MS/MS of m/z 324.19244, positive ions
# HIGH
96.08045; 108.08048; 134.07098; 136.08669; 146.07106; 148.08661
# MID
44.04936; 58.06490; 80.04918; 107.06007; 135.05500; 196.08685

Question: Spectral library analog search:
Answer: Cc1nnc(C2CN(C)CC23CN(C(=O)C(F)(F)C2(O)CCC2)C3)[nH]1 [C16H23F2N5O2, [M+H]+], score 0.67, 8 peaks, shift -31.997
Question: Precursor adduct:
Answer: [M+H]+
Question: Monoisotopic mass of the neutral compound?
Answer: 323.1858
Question: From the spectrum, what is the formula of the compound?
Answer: C17H21N7
Question: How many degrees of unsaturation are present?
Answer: 11
Question: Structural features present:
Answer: tertiary amine; nitrile; pyridine; pyrrolidine
Question: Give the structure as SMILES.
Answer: Cc1nc(C2CN(C)CC23CN(c2ccc(C#N)c(C)n2)C3)n[nH]1
Question: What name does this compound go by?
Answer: 2-methyl-6-[6-methyl-8-(5-methyl-4H-1,2,4-triazol-3-yl)-2,6-diazaspiro[3.4]octan-2-yl]pyridine-3-carbonitrile
Question: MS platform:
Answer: Orbitrap ID-X
Question: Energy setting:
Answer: NCE 60
